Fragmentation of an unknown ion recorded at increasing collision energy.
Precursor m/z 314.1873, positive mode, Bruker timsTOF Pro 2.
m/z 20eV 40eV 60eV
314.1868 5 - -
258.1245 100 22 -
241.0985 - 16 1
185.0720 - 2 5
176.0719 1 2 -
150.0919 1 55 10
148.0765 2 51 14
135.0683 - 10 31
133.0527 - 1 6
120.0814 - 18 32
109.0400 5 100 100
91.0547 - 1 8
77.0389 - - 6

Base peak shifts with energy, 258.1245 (C14H16N3O2+) first, then 109.0400 (C5H5N2O+) at the top of the ramp.
Which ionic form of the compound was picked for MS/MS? [M+H]+
Which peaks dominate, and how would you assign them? 258.1245 C14H16N3O2+, 241.0985 C14H13N2O2+, 150.0919 C9H12NO+, 148.0765 C9H10NO+, 135.0683 C8H9NO+, 120.0814 C8H10N+, 109.0400 C5H5N2O+
Molecular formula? C18H23N3O2
Tentative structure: Cc1ccc2c(c1)OCCN2C(=O)c1cnn(C(C)(C)C)c1C
